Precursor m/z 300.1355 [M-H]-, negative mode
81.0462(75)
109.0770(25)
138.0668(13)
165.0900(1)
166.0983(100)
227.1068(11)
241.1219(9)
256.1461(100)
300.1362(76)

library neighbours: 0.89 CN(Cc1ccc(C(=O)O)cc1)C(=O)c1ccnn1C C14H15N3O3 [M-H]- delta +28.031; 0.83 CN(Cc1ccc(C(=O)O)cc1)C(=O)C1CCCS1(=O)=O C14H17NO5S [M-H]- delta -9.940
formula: C16H19N3O3
smiles: CCn1nc(C)cc1C(=O)N(C)Cc1ccc(C(=O)O)cc1
instrument: Bruker timsTOF Pro 2
collision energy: stepped 20/40/60 eV
ccs: 186.2
